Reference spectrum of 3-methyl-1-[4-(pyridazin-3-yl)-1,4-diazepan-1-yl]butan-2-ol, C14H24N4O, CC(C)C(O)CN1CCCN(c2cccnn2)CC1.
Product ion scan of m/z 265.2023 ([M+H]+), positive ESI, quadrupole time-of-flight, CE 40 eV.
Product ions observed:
mz,intensity,formula
81.045,5,C4H5N2+
95.061,6,C5H7N2+
96.056,4,C4H6N3+
108.056,68,C5H6N3+
122.071,8,C6H8N3+
134.072,30,C7H8N3+
136.088,100,C7H10N3+
162.103,37,C9H12N3+
